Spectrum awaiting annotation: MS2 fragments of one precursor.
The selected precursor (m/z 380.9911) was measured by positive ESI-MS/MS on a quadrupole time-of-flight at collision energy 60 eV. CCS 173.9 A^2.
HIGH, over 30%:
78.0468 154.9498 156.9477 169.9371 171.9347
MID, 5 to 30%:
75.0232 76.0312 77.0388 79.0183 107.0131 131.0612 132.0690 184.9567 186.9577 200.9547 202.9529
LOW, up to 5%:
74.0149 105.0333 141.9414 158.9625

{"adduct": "[M+H]+", "formula": "C15H13BrN2O3S", "smiles": "COc1cc(S(=O)(=O)n2c(C)nc3ccccc32)ccc1Br", "name": "1-(4-bromo-3-methoxybenzenesulfonyl)-2-methyl-1H-1,3-benzodiazole"}
